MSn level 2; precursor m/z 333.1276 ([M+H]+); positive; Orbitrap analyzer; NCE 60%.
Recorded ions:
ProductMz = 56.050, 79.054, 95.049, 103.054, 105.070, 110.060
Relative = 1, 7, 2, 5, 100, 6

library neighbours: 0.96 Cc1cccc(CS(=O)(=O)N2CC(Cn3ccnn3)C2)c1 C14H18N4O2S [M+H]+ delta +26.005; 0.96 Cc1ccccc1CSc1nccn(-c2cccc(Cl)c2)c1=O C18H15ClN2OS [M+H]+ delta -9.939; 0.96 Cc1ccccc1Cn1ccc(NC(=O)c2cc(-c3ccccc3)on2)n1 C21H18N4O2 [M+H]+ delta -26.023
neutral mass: 332.1195
candidate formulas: C17H20N2O3S (+2.6 ppm), C16H22ClFO4 (+3.8 ppm), C8H25N6O2PS2 (-4.5 ppm); 37 CHNOPSFCl formulas within 5 ppm
formula: C17H20N2O3S
fragments: 110.060 C6H8NO+; 105.070 C8H9+; 103.054 C8H7+; 79.054 C6H7+
rdbe: 9
groups: sulfonamide, benzene ring, pyridine
smiles: Cc1cc(OC2CN(S(=O)(=O)CCc3ccccc3)C2)ccn1
name: 2-methyl-4-{[1-(2-phenylethanesulfonyl)azetidin-3-yl]oxy}pyridine
